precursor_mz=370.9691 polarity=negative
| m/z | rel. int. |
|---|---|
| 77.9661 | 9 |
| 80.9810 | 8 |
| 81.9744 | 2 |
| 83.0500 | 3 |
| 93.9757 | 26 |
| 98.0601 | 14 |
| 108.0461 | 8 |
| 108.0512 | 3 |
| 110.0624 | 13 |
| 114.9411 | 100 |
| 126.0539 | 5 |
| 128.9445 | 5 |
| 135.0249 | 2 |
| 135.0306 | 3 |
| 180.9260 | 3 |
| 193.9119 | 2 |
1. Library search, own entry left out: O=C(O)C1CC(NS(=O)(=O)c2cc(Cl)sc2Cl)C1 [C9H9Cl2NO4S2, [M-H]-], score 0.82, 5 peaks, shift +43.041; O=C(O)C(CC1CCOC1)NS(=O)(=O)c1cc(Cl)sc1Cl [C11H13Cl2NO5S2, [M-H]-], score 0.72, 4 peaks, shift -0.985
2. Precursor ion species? [M-H]-
3. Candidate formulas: C11H14Cl2N2O4S2 (-2.2 ppm), C9H5Cl2F3N6O3 (+3.1 ppm), C15H6Cl2N6S (+3.2 ppm); 175 CHNOPSFCl formulas within 10 ppm
4. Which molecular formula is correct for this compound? C11H14Cl2N2O4S2
5. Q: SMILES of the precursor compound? c1(Cl)cc(S(=O)(=O)NCC2(C(N)=O)CCOCC2)c(Cl)s1
6. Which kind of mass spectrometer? Bruker timsTOF Pro 2
7. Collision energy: 60 eV
8. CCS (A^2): 175.0
